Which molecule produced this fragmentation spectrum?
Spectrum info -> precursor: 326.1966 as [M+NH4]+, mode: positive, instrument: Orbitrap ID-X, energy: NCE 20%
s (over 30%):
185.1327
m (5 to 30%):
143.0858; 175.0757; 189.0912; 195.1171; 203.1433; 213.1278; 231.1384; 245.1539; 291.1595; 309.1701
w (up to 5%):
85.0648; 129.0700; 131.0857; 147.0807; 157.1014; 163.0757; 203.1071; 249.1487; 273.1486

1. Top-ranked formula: C17H24O5
2. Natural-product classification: Terpenoids > Sesquiterpenoids
3. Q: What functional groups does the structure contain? ester; lactone; alcohol
4. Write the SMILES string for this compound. C=C1C(=O)OC2CC(C)=C(C(C)CCCOC(C)=O)C(O)C12
5. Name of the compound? Inulicin
6. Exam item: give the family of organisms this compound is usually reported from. Asteraceae
